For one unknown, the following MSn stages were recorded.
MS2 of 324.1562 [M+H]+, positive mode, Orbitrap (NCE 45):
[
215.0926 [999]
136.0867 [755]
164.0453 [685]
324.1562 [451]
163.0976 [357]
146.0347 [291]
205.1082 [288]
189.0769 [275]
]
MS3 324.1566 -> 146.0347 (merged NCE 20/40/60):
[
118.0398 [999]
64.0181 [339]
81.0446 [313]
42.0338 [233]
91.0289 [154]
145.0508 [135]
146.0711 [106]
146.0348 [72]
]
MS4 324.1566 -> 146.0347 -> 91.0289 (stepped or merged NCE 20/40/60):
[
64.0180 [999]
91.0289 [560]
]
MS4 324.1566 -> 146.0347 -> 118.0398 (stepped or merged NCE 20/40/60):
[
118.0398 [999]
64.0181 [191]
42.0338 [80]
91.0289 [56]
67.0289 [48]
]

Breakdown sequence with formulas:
C16H18N7O+ -(C9H14N4)-> C7H4N3O+ -(C2HNO)-> C5H3N2+
C16H18N7O+ -(C9H14N4)-> C7H4N3O+ -(CO)-> C6H4N3+
- Predicted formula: C16H17N7O
- Which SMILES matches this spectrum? Cc1cncnc1N1CCN(C(=O)c2ccc3nccn3n2)CC1
